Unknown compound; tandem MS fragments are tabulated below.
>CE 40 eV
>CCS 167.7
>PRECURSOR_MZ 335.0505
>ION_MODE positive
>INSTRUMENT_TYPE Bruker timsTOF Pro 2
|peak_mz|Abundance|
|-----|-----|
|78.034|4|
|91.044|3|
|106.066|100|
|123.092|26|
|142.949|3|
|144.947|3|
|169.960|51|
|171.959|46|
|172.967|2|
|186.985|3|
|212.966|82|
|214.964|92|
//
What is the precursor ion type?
[M+H]+
Monoisotopic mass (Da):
334.0429
What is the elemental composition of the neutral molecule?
C14H15BrN4O
How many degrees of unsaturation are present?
9
Functional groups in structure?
urea; pyridine; aryl bromide
SMILES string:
Cc1nc(NC(=O)NC(C)c2ccccn2)ccc1Br
